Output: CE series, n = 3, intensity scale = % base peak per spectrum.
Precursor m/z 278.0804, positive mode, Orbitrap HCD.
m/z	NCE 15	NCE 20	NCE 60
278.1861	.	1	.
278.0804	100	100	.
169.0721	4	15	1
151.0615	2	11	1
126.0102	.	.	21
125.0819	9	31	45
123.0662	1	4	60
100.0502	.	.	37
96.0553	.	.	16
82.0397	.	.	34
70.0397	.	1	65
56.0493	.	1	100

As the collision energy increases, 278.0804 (C12H13ClN5O+) gives way to 56.0493 (C3H6N+) as the dominant ion.
{"adduct": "[M+H]+", "formula": "C12H12ClN5O", "smiles": "O=C(Nc1ccccc1Cl)N1CCn2cnnc2C1"}
